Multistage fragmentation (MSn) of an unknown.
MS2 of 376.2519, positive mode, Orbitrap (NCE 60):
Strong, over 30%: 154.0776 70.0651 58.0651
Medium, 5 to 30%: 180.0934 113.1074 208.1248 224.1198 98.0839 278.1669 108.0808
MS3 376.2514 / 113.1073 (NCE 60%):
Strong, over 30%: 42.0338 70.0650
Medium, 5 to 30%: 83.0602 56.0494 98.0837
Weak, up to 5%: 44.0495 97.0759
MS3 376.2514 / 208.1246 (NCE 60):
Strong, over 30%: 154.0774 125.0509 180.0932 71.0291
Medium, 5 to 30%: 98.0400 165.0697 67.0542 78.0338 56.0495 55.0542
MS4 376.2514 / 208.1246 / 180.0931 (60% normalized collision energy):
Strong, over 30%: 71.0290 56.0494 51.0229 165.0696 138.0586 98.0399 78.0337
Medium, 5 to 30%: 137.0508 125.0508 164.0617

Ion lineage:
C20H31FN5O+, minus C14H18FN3O gives C6H13N2+
C20H31FN5O+, minus C9H16N2O gives C11H15FN3+, minus C2H4 gives C9H11FN3+
{"adduct": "[M+H]+", "formula": "C20H30FN5O", "smiles": "CCc1ncnc(N2CCC(OCC#CCN3CCN(C)CC3)CC2)c1F"}
